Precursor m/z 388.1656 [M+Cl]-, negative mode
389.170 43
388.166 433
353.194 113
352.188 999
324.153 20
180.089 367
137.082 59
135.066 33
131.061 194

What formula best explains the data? C18H23N7O
What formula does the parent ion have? C18H23ClN7O-
Annotate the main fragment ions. 352.188 C18H22N7O-; 180.089 C7H10N5O-; 137.082 C6H9N4-; 135.066 C6H7N4-; 131.061 C8H7N2-
How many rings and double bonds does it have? 11
Top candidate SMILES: CCn1c(CCNC(=O)C2Cn3c(C)nnc3CN2)nc2ccccc21
Which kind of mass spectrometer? Bruker timsTOF Pro 2
CE: stepped 20/40/60 eV
CCS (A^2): 196.4
